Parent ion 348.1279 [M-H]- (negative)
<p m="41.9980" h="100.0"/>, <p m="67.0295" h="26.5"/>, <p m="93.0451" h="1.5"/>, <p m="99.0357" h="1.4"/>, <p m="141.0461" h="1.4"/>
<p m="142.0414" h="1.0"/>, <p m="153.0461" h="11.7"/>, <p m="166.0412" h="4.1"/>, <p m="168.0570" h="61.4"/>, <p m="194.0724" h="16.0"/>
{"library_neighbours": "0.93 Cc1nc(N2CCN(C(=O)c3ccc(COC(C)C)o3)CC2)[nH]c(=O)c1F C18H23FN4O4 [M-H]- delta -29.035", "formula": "C16H17F2N5O2", "fragments": "41.9980 CNO-", "diagnostic_ions": "41.9980 = cyanate", "rdbe": "10", "smiles": "c1(F)c(C)nc(N2CCN(C(=O)c3cc(C)c(F)cn3)CC2)[nH]c1=O", "instrument": "Orbitrap ID-X", "collision_energy": "NCE 60"}
